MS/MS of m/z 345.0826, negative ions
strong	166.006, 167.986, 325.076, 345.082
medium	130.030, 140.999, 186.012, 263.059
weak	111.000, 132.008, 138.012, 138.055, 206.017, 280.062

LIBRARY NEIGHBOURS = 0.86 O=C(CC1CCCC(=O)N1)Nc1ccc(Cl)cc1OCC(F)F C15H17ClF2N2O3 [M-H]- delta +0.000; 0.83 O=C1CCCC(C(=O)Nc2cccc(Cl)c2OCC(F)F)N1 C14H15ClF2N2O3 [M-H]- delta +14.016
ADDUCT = [M-H]-
NEUTRAL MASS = 346.0896
CANDIDATE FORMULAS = C10H14F4N4O5 (-0.5 ppm), C15H17ClF2N2O3 (+0.9 ppm), C18H19ClN2OS (-2.3 ppm), C14H22Cl2F2O3 (-4.4 ppm); 99 CHNOPSFCl formulas within 10 ppm
FORMULA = C15H17ClF2N2O3
GROUPS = amide; lactam; benzene ring; aryl chloride
SMILES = O=C(CC1CCCC(=O)N1)Nc1cccc(Cl)c1OCC(F)F
INSTRUMENT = Bruker timsTOF Pro 2
COLLISION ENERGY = stepped 20/40/60 eV
CCS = 176.9
